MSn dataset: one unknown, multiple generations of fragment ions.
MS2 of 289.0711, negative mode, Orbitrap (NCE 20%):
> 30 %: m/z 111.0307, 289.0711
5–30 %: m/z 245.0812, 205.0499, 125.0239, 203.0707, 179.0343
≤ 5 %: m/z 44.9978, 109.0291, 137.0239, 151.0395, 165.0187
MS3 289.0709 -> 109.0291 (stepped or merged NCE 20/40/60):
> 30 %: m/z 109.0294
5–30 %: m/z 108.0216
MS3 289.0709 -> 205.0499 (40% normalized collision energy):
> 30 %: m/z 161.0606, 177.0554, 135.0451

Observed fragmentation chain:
C15H13O6- -(C9H8O4)-> C6H5O2-
Note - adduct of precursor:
[M-H]-
State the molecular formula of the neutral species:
C15H14O6
Which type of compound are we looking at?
Phenylpropanoids and polyketides > Flavonoids > Flavans
Classify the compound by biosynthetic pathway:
Shikimates and Phenylpropanoids > Flavonoids > Flavan-3-ols
In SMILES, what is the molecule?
Oc1cc(O)c2c(c1)OC(c1ccc(O)c(O)c1)C(O)C2
Compound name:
(+)-catechin
Reported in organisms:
Camellia sinensis, Vitis vinifera, among others
